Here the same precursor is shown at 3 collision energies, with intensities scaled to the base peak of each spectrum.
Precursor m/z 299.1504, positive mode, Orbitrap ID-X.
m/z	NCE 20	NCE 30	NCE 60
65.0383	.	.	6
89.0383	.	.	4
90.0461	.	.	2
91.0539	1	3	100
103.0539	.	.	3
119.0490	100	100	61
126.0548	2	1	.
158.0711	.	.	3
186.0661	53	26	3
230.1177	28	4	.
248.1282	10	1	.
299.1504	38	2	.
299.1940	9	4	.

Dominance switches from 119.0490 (C8H7O+) to 91.0539 (C7H7+) across the collision energy range.
Ion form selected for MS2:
[M+H]+
Fragment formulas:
230.1177 C14H16NO2+; 186.0661 C10H8N3O+; 119.0490 C8H7O+; 91.0539 C7H7+
Elemental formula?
C16H18N4O2
Output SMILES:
O=C(c1cccc(Cn2ccnn2)c1)N1CC2COCC2C1
